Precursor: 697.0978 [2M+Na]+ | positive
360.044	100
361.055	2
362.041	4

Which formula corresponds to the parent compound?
C16H16ClNO3S
Which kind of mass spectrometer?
Bruker timsTOF Pro 2
Energy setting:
60 eV
Collision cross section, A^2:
255.7
